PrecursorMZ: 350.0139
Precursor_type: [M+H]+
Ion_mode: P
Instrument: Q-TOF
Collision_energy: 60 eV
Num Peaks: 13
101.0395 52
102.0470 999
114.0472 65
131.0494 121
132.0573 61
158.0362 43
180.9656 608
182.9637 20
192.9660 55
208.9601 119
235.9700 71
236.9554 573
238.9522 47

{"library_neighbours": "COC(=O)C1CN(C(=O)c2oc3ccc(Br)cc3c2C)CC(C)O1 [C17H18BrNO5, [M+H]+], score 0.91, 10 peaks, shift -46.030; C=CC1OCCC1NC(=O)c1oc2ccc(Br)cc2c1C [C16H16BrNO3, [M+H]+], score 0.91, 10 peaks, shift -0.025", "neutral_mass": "349.0062", "formula": "C14H12BrN3O3", "precursor_ion": "C14H13BrN3O3+", "fragments": "236.9554 C10H6BrO2+; 235.9700 C10H7BrNO+; 208.9601 C9H6BrO+; 192.9660 C9H6Br+; 180.9656 C8H6Br+; 131.0494 C9H7O+; 114.0472 C9H6+; 102.0470 C8H6+", "name": "5-bromo-N-(4-ethyl-1,2,5-oxadiazol-3-yl)-3-methyl-1-benzofuran-2-carboxamide", "smiles": "CCc1nonc1NC(=O)c1oc2ccc(Br)cc2c1C"}
